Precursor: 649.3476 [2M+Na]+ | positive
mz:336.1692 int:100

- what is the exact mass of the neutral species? 313.1790
- So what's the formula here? C18H23N3O2
- Assign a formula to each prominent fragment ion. 336.1692 C18H23N3NaO2+
- Ring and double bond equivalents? 9
- Instrument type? Bruker timsTOF Pro 2
- CE: stepped 20/40/60 eV
- Collision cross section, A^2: 243.2
